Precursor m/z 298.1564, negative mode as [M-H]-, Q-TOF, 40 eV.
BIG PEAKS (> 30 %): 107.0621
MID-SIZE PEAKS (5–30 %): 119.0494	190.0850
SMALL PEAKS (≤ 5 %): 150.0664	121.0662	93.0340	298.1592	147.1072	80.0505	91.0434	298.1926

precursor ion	C17H20N3O2-
formula	C17H21N3O2
rdbe	9
groups	amide; phenol; primary amine; benzene ring; pyridine
smiles	Oc1ccc(CCC(C)NC(=O)c2ccnc(CN)c2)cc1
